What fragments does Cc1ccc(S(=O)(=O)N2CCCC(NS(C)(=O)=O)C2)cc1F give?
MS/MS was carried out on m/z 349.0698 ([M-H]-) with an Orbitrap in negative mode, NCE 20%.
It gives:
dominant (>30%): m/z 349.0690
intermediate (5-30%): m/z 173.0071
minor (<5%): m/z 93.9963, 188.0180
